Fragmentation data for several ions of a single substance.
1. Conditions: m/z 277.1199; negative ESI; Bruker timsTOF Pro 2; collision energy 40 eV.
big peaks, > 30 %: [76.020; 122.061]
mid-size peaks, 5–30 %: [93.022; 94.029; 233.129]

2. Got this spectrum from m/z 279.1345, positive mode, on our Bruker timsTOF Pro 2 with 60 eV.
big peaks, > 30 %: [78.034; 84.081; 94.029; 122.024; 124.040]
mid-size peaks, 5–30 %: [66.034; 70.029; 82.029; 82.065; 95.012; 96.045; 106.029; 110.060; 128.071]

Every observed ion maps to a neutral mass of 278.1272 from 277.1199 as [M-H]-, 278.1272 from 279.1345 as [M+H]+.
Elemental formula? C14H18N2O4
Peak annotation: from the [M-H]- precursor, 233.129 C13H17N2O2-; 122.061 C7H8NO-; 94.029 C5H4NO-; 93.022 C5H3NO-; 76.020 C5H2N-
Candidate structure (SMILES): CCOc1ccc(C(=O)N2CCCC(C(=O)O)C2)cn1
